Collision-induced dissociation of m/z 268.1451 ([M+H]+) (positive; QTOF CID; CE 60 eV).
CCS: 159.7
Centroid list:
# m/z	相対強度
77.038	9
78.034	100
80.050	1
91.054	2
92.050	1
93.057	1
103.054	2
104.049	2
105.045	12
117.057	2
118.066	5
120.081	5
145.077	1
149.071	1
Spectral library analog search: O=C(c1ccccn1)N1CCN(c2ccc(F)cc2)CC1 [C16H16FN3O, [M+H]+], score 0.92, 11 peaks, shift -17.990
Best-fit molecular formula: C16H17N3O
Report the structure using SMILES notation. O=C(c1ccccn1)N1CCN(c2ccccc2)CC1
Exam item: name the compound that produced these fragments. 1-phenyl-4-(pyridine-2-carbonyl)piperazine
